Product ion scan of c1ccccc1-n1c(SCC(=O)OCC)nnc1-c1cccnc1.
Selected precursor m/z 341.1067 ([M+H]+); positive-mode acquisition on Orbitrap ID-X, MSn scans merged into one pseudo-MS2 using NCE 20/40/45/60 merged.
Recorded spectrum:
MAJOR: 51.0229 78.0337 [C5H4N+] 105.0446 149.0166 194.0711 195.0789 253.0541 [C13H9N4S+] | MODERATE: 50.0151 77.0385 [C6H5+] 104.0493 108.0027 122.0057 132.0553 140.0493 167.0603 168.0681 169.0759 181.0759 313.0753 [C15H13N4O2S+] 341.1062 [C17H17N4O2S+]
